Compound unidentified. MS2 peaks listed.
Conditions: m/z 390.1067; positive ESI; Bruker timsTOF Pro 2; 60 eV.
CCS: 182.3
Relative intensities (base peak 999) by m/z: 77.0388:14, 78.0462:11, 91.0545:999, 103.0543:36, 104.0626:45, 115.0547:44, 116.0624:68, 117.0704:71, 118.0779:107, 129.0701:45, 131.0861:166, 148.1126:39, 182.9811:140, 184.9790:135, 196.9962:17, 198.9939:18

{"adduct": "[M+H]+", "formula": "C20H24BrNO2", "name": "3-(4-bromo-3-methylphenyl)-N-(3-hydroxy-4-phenylbutan-2-yl)propanamide", "smiles": "N(C(=O)CCc1ccc(Br)c(C)c1)C(C)C(O)Cc1ccccc1"}
